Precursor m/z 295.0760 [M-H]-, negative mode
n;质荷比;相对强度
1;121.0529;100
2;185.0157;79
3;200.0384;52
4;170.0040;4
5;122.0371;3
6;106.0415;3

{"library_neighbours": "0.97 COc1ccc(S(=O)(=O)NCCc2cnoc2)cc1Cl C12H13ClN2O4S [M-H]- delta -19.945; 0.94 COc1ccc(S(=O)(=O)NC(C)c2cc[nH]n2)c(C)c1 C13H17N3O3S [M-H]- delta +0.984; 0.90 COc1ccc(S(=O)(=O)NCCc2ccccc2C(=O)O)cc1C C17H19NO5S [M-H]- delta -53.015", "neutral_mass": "296.0831", "formula": "C13H16N2O4S", "fragments": "200.0384 C8H10NO3S-; 170.0040 C7H6O3S-; 106.0415 C7H6O-", "rdbe": "7", "smiles": "COc1ccc(S(=O)(=O)NCCc2cnoc2)cc1C", "name": "4-methoxy-3-methyl-N-[2-(1,2-oxazol-4-yl)ethyl]benzene-1-sulfonamide", "instrument": "Bruker timsTOF Pro 2", "collision_energy": "40 eV", "ccs": "174.5"}
